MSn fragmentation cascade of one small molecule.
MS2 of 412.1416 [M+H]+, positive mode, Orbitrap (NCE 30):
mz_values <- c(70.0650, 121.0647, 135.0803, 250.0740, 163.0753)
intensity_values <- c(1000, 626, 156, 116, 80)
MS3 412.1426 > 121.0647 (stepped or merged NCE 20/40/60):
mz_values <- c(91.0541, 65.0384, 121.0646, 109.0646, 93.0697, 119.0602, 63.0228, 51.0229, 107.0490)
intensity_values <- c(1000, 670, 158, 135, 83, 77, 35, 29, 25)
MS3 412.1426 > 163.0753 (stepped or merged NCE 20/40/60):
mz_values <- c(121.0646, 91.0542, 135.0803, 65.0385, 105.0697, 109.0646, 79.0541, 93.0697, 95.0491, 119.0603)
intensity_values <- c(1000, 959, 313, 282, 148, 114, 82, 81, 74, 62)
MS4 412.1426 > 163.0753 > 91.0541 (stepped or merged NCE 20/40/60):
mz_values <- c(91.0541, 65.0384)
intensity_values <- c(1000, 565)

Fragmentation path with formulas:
C22H23ClN3O3+ -(C14H14ClN3O2)-> C8H9O+
C22H23ClN3O3+ -(C12H12ClN3O)-> C10H11O2+ -(C3H4O2)-> C7H7+
Formula: C22H22ClN3O3
Name: 1-{2-[3-(3-CHLOROPHENYL)-1,2,4-OXADIAZOL-5-YL]PYRROLIDIN-1-YL}-3-(2-METHOXYPHENYL)PROPAN-1-ONE
Smiles: COc1ccccc1CCC(=O)N1CCCC1c1nc(-c2cccc(Cl)c2)no1
